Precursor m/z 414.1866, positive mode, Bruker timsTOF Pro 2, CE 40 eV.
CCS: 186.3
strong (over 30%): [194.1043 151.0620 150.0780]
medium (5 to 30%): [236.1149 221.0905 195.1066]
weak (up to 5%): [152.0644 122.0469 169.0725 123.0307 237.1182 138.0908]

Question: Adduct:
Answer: [M+H]+
Question: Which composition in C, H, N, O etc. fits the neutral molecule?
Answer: C17H22F3N7O2
Question: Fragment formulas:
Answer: 236.1149 C10H14N5O2+, 221.0905 C9H12F3N2O+, 151.0620 C6H7N4O+
Question: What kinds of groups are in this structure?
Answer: amide, morpholine, pyrazole, trifluoromethyl
Question: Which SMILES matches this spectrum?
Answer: Cc1nn(CC(F)(F)F)c(C)c1C1COCCN1C(=O)c1nc2n(n1)CCCN2
